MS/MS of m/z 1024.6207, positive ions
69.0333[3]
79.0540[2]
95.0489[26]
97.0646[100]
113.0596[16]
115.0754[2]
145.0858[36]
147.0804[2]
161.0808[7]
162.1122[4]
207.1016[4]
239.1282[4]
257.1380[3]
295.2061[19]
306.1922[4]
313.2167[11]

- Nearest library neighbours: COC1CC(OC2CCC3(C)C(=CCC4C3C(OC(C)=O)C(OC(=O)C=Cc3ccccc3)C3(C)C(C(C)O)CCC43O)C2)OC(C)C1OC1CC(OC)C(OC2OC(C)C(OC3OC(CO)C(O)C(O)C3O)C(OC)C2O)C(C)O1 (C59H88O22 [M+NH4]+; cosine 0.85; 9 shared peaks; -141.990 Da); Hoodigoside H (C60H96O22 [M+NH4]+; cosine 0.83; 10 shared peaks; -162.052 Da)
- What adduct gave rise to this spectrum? [M+NH4]+
- Formula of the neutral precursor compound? C54H86O17
- Assign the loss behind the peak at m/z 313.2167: C33H61NO15
- NP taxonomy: Terpenoids / Steroids / Pregnane steroids
- What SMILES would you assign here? CC=C(C)C(=O)OC1CC2C(CC=C3CC(OC4CC(OC)C(OC5CC(OC)C(OC6CC(OC)C(OC7CC(OC)C(O)C(C)O7)C(C)O6)C(C)O5)C(C)O4)CCC32C)C2(O)CCC(C(C)=O)C12C
- Primary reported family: Apocynaceae
- Which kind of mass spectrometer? Orbitrap ID-X
- CE: NCE 20
